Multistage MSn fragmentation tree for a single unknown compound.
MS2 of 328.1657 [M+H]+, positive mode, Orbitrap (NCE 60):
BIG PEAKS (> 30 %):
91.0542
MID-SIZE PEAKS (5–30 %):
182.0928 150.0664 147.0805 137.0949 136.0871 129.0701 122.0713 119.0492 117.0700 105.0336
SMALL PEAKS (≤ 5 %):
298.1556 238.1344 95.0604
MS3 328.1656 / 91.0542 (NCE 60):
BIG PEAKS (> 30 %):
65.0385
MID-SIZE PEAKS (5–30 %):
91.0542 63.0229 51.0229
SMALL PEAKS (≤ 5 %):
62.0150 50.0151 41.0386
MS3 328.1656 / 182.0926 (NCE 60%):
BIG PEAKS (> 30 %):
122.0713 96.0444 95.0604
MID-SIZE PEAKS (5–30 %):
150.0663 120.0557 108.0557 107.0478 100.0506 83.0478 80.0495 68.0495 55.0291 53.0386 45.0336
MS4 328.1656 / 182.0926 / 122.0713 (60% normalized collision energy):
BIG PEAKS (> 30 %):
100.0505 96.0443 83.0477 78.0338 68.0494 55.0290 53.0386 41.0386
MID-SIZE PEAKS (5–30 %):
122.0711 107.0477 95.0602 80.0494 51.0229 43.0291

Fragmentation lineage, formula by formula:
C18H22N3O3+, minus C11H15N3O3 gives C7H7+
C18H22N3O3+, minus C10H10O gives C8H12N3O2+, minus C2H4O2 gives C6H8N3+
formula	C18H21N3O3
smiles	COC(=O)C1CCc2nnc(C3OCCC3c3ccccc3)n2C1
